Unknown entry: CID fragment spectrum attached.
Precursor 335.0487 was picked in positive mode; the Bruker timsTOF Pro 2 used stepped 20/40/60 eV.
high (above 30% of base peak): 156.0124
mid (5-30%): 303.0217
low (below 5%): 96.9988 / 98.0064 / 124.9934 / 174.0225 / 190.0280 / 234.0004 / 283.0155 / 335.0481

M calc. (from [M+H]+): 335.0487 - 1.0073 = 334.0414 Da
Elemental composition C13H10F4N2O2S (+4.5 ppm, RDBE 8), picked from 113 formulas within 10 ppm.
Fragment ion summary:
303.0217 C12H7F4N2OS+, loss of methanol (CH4O)
156.0124 C6H6NO2S+, loss of C7H5F4N
Explained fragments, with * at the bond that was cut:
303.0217 *Cc1nc(C(=O)Nc2cc(C(F)(F)F)ccc2F)cs1
156.0124 *C(=O)c1csc(COC)n1
It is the C13H10F4N2O2S compound drawn as COCc1nc(C(=O)Nc2cc(C(F)(F)F)ccc2F)cs1.
